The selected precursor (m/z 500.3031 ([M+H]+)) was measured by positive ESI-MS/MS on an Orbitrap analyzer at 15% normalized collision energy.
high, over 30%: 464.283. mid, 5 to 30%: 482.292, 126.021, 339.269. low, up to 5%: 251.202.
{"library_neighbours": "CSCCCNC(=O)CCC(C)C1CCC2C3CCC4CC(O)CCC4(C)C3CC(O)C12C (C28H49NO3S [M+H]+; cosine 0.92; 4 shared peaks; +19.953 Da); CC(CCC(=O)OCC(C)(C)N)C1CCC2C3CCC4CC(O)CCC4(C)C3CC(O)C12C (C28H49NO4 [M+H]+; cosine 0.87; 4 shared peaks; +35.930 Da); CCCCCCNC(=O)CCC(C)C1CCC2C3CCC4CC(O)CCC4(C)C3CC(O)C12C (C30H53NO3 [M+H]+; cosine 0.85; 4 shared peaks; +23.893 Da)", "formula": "C26H45NO6S", "fragments": "482.292 C26H44NO5S+, 464.283 C26H42NO4S+, 339.269 C24H35O+, 126.021 C2H8NO3S+", "neutral_losses": "H2O (water) to 482.292, H4O2 (two waters) to 464.283", "np_class": "Terpenoids / Steroids / Cholane steroids", "smiles": "CC(CCC(=O)NCCS(=O)(=O)O)C1CCC2C3CCC4CC(O)CCC4(C)C3CC(O)C12C", "name": "Taurodeoxycholic acid"}
